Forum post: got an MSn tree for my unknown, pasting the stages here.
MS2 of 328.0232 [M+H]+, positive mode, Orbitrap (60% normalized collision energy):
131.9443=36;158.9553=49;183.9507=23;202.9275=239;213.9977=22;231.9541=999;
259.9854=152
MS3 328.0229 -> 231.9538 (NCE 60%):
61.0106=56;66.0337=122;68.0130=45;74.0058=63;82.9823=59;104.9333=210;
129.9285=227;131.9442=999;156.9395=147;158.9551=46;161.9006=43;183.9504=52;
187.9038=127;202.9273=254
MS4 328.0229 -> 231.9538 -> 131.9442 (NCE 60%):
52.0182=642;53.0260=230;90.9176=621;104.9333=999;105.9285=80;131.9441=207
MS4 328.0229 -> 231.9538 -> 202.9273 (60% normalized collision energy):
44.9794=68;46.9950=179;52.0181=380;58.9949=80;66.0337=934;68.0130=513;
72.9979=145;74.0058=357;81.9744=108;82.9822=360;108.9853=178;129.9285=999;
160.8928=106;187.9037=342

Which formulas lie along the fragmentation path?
C11H15BrN5S+ -(C5H8N2)-> C6H7BrN3S+ -(CH3N)-> C5H4BrN2S+
Best-fit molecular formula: C11H14BrN5S. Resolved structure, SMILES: CSc1ncc(Br)c(NCCCn2ccnc2)n1. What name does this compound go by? 5-bromo-N-[3-(1H-imidazol-1-yl)propyl]-2-(methylsulfanyl)pyrimidin-4-amine.
